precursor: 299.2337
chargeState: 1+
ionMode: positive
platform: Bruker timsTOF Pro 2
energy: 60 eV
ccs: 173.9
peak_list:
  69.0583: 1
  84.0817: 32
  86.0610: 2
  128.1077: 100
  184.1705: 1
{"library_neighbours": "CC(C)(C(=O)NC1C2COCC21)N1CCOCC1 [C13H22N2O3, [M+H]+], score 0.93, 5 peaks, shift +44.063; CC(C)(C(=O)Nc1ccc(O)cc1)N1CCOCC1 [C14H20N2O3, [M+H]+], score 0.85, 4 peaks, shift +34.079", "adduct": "[M+H]+", "candidate_formulas": "C16H30N2O3 (+2.6 ppm), C14H27FN6 (-5.7 ppm), C9H27FN8O2 (+7.8 ppm); 5 CHNOPSFCl formulas within 10 ppm", "formula": "C16H30N2O3", "precursor_ion": "C16H31N2O3+", "fragments": "128.1077 C7H14NO+, 84.0817 C5H10N+", "groups": "amide, alcohol, tertiary amine, morpholine, pyrrolidine", "smiles": "CCCC1(CO)CCN(C(=O)C(C)(C)N2CCOCC2)C1", "name": "1-[3-(hydroxymethyl)-3-propylpyrrolidin-1-yl]-2-methyl-2-(morpholin-4-yl)propan-1-one"}
